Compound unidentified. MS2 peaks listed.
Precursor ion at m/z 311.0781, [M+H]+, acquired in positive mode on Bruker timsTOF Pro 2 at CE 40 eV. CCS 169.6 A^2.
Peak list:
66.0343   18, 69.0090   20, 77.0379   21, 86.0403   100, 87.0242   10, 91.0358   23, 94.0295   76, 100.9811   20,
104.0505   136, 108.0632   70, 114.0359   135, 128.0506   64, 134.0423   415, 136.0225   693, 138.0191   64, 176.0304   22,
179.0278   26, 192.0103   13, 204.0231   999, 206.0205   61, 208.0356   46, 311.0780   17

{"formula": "C13H12F2N4OS", "groups": "urea, benzene ring, pyrrolidine", "smiles": "O=C(Nc1nc(-c2ccccc2)ns1)N1CCC(F)(F)C1", "name": "3,3-difluoro-N-(3-phenyl-1,2,4-thiadiazol-5-yl)pyrrolidine-1-carboxamide"}
